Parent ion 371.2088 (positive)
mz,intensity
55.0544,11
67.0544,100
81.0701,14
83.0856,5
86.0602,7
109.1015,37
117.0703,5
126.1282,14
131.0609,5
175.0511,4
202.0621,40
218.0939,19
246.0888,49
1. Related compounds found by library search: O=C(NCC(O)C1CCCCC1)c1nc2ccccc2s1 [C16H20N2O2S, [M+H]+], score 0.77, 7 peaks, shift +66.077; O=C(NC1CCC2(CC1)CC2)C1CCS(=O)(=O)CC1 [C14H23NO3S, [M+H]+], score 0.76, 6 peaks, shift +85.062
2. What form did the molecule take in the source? [M+H-H2O]+
3. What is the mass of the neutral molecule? 388.2111
4. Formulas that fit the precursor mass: C18H33N2O5P (-1.6 ppm), C10H29FN10O3S (-2.0 ppm), C20H28N4O4 (+2.7 ppm), C15H29ClN8O2 (+4.9 ppm); 35 CHNOPSFCl formulas within 5 ppm
5. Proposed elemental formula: C20H28N4O4
6. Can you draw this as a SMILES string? O=C(NCC1(O)CCCCCC1)Nc1ccc2nc(N3CCOCC3)oc2c1
7. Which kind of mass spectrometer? Orbitrap ID-X
8. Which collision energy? 60% (normalized)
